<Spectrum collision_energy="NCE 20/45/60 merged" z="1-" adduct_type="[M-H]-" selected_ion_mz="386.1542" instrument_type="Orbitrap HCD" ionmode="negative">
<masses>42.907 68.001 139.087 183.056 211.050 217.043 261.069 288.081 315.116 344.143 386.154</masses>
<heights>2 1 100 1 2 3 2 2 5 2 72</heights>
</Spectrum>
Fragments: 315.116 C17H19N2O2S-; 217.043 C11H9N2OS-
Formula: C20H25N3O3S
Rdbe: 10
Smiles: CCC(CC)C(=O)Nc1nc(-c2ccc3c(c2)N(CC)C(=O)CO3)c(C)s1
